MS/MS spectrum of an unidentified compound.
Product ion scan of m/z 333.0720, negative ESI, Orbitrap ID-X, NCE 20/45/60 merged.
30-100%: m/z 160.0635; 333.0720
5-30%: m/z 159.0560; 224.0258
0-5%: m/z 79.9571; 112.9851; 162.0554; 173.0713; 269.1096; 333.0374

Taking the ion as [M-H]-, the neutral mass is 333.0720 + 1.0073 = 334.0793 Da.
Of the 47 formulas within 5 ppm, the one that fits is C16H15FN2O3S (+1.6 ppm, RDBE 10).
Fragment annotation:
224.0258 C9H8N2O3S-, loss of C7H6F
160.0635 C9H8N2O-, loss of C7H6FO2S
159.0560 C9H7N2O-, loss of C7H7FO2S
79.9571 O3S-, loss of C16H14FN2
Fragment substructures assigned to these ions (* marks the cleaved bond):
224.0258 *S(=O)(=O)Nc1ccc2c(c1)CC(=O)N2C
160.0635 *Nc1ccc2c(c1)CC(=O)N2C
159.0560 *Nc1ccc2c(c1)CC(=O)N2C
ID: CN1C(=O)Cc2cc(NS(=O)(=O)Cc3ccc(F)cc3)ccc21  FORMULA: C16H15FN2O3S
